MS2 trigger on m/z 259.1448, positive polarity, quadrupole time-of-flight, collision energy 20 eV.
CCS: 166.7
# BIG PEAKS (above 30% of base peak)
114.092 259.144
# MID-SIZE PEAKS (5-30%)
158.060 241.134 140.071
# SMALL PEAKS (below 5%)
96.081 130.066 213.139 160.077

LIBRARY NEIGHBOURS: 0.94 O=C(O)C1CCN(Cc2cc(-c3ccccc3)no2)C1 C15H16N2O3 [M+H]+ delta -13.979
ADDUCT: [M+H]+
FORMULA: C15H18N2O2
FRAGMENTS: 241.134 C15H17N2O+, 158.060 C10H8NO+, 114.092 C6H12NO+, 96.081 C6H10N+
SMILES: OC1CCN(Cc2cc(-c3ccccc3)no2)CC1
